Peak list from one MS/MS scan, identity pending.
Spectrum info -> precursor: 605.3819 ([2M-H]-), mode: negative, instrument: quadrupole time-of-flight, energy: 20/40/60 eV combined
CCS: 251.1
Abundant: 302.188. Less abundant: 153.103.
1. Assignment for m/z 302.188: C17H24N3O2-
2. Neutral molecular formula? C17H25N3O2
3. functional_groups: amide, pyrazole
4. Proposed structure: n1(CC(C)C)[nH]c(CC(=O)NC2C3C4CCC(C4)C23)cc1=O
